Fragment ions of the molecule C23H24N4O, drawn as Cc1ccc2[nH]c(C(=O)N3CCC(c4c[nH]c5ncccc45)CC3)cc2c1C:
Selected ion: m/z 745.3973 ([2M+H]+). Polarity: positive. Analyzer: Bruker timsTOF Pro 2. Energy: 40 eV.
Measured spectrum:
  mass = 373.2040 ab = 100
  mass = 228.1125 ab = 19
  mass = 202.1329 ab = 4
  mass = 172.0770 ab = 10
Ion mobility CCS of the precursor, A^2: 262.7
